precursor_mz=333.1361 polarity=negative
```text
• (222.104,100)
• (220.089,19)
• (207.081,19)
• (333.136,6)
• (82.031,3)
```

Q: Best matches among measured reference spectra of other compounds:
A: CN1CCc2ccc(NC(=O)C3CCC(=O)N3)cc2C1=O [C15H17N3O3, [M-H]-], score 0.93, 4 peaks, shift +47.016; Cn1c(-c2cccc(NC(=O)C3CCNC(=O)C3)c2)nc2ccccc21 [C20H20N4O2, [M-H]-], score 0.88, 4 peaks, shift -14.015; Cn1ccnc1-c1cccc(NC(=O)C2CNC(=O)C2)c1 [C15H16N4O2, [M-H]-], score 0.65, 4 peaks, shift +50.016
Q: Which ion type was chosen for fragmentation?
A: [M-H]-
Q: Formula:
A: C19H18N4O2
Q: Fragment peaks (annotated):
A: 222.104 C14H12N3-; 220.089 C14H10N3-
Q: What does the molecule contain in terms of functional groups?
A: amide, lactam, benzene ring, imidazole
Q: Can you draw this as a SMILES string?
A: Cn1c(-c2cccc(NC(=O)C3CCC(=O)N3)c2)nc2ccccc21
Q: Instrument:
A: Bruker timsTOF Pro 2
Q: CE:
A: 40 eV
Q: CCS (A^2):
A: 187.3
